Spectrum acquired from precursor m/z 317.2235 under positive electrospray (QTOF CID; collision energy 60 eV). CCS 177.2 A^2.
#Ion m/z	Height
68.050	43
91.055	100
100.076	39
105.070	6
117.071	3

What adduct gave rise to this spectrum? [M+H]+
What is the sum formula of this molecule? C19H28N2O2
Molecule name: (2R,4S)-N-[(1-benzylcyclopentyl)methyl]-4-methoxypyrrolidine-2-carboxamide
Suggested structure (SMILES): COC1CNC(C(=O)NCC2(Cc3ccccc3)CCCC2)C1
